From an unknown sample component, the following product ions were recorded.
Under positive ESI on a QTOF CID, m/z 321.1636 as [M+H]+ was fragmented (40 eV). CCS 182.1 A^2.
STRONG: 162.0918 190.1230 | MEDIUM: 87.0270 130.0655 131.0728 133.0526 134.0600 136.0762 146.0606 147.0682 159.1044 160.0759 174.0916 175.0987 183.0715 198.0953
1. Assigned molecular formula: C17H24N2O2S
2. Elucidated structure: COc1ccccc1N1CCCC(NC(=O)C2(SC)CC2)C1
